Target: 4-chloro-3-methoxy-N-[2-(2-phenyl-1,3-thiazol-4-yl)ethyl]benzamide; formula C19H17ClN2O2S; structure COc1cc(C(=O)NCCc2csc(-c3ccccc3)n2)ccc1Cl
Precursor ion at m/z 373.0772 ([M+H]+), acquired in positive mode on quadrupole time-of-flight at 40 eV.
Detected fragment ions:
77.0394,4 85.0113,8 111.0001,4 125.9871,4 141.0106,20 169.0057,100 188.0535,25
